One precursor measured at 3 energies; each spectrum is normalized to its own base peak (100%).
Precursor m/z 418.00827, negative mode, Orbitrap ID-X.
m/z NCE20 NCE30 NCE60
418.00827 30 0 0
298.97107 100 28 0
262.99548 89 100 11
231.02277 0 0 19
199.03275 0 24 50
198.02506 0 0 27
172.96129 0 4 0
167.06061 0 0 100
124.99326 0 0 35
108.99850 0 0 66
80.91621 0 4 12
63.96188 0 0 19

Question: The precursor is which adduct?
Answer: [M-H]-
Question: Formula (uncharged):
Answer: C18H14ClN3O3S2
Question: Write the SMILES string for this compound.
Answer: c1cccc(NC(=O)NS(=O)(=O)c2cnccc2Sc2ccccc2Cl)c1
